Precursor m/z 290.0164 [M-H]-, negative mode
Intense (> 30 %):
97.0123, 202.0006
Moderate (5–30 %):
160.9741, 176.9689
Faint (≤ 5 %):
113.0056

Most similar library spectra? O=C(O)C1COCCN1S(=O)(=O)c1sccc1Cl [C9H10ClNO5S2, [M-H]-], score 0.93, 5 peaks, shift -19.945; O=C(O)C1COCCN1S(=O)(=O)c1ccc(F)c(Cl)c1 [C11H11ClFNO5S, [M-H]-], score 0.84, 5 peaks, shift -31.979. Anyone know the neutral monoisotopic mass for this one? 291.0235. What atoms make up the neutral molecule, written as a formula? C10H13NO5S2. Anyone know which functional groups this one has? carboxylic acid; sulfonamide; morpholine; thiophene. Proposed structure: Cc1ccc(S(=O)(=O)N2CCOCC2C(=O)O)s1. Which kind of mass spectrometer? Bruker timsTOF Pro 2. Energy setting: 40 eV. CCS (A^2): 161.2.
